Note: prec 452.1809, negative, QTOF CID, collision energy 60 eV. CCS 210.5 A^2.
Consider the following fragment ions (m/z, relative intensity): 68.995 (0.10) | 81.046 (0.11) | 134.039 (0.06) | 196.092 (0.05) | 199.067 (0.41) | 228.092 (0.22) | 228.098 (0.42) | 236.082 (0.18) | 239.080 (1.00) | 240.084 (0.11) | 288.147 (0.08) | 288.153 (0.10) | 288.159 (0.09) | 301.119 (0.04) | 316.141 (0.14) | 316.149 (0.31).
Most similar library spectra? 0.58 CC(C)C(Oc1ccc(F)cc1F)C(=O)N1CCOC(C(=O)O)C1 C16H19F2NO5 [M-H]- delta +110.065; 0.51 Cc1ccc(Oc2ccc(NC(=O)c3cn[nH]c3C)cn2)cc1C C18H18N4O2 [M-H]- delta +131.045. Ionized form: [M+HCOO]-. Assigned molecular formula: C21H24F3N3O2. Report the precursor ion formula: C22H25F3N3O4-. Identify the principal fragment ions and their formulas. 239.080 C12H10F3N2-; 228.092 C13H11FN3-; 199.067 C12H8FN2-; 81.046 C4H5N2-; 68.995 CF3-. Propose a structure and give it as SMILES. Cc1cc(C)n(-c2ccc(CNC(=O)C3CC34CCOCC4)c(C(F)(F)F)c2)n1. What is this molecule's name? N-{[4-(3,5-dimethyl-1H-pyrazol-1-yl)-2-(trifluoromethyl)phenyl]methyl}-6-oxaspiro[2.5]octane-1-carboxamide.
